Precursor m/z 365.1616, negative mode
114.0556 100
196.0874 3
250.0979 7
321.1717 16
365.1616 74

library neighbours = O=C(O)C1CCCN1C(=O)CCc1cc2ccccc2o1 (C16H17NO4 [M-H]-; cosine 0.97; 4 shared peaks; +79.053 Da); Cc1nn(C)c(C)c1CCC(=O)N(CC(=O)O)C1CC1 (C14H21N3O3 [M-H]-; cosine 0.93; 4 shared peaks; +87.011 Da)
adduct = [M-H]-
candidate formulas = C20H22N4O3 (-0.9 ppm), C13H27F4N2O3P (-1.8 ppm), C17H23FN4O4 (-4.0 ppm); 31 CHNOPSFCl formulas within 5 ppm
formula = C20H22N4O3
precursor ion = C20H21N4O3-
groups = carboxylic acid, amide, benzene ring, pyrrolidine, pyrazole, pyrimidine
smiles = Cc1nc2c3ccccc3nn2c(C)c1CCC(=O)N1CCCC1C(=O)O
instrument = Orbitrap ID-X
collision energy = NCE 20%
